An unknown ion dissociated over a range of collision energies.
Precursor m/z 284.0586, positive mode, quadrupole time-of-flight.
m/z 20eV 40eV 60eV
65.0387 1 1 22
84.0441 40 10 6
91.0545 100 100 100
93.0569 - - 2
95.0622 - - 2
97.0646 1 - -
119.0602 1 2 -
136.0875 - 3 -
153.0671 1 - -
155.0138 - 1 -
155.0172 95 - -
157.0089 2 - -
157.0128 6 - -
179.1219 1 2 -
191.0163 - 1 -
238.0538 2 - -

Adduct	[M+H-NH3]+
Fragments	155.0172 C7H7O2S+, 91.0545 C7H7+, 84.0441 C4H6NO+
Formula	C12H16N2O5S
Smiles	Cc1ccc(S(=O)(=O)NC(CCC(N)=O)C(=O)O)cc1
